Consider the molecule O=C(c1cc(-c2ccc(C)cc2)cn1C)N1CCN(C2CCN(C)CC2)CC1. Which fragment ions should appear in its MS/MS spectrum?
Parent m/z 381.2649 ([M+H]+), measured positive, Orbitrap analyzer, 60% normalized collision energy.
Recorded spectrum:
m/e | height
:--- | :---
198.091 | 100
170.096 | 34
98.096 | 90
96.080 | 4
70.065 | 31
55.054 | 27
44.049 | 5
42.034 | 3
